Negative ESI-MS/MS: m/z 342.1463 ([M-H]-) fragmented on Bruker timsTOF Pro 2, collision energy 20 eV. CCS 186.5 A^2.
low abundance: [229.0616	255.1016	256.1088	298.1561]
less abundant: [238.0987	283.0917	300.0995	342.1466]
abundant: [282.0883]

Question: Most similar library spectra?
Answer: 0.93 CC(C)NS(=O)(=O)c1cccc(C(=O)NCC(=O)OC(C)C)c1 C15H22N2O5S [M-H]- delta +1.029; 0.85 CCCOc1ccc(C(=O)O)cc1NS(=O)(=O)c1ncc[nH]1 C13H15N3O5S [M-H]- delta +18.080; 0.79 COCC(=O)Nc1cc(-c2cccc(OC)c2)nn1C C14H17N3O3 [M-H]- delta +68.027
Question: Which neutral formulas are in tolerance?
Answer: C11H21N9O2S (-0.9 ppm), C18H21N3O4 (+1.1 ppm), C13H21F4N3O3 (+4.9 ppm), C10H26ClN7O2S (-6.3 ppm), C11H26N3O7P (+8.0 ppm); 51 CHNOPSFCl formulas within 10 ppm
Question: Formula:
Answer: C18H21N3O4
Question: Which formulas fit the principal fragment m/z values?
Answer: 300.0995 C15H14N3O4-, 282.0883 C15H12N3O3-, 238.0987 C14H12N3O-
Question: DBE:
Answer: 10
Question: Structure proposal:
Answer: CC(C)Oc1ccc(C(=O)O)cc1NC(=O)c1n[nH]c2c1CCCC2
